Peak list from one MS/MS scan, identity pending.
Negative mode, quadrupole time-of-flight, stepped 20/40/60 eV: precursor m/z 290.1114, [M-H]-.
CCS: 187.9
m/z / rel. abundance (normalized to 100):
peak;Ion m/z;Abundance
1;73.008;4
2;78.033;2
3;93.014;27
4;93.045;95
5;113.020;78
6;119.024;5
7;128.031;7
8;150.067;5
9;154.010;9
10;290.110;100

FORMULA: C15H15F2N3O
SMILES: CC(c1ccc(F)c(F)c1)N(C)C(=O)Nc1ccncc1
